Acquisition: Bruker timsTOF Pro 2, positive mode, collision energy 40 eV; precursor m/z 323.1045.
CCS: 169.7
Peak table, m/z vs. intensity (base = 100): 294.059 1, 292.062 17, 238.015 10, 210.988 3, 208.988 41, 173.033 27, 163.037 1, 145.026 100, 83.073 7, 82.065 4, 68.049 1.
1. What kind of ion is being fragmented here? [M+H]+
2. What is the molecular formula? C13H17F3N2O2S
3. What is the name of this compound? N-methyl-1-[3-(trifluoromethyl)benzenesulfonyl]piperidin-3-amine
4. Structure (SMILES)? CNC1CCCN(S(=O)(=O)c2cccc(C(F)(F)F)c2)C1
